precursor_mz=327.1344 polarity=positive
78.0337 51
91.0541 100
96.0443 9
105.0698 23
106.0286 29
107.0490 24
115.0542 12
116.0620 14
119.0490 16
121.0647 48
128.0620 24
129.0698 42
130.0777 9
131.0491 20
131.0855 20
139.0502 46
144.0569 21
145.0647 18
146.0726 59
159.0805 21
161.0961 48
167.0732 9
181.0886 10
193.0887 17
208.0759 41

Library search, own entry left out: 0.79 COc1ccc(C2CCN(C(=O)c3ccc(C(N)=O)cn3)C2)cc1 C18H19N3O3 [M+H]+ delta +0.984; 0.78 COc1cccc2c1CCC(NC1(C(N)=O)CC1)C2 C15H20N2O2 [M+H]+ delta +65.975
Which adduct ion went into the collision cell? [M+H]+
Best-fit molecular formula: C18H18N2O4
What's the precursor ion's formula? C18H19N2O4+
List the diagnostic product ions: 91.0541 = benzyl/tropylium
Enter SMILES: COc1ccc(C(NC(=O)c2cc(C(=O)O)ccn2)C2CC2)cc1
Instrument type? Orbitrap ID-X
Energy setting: NCE 60
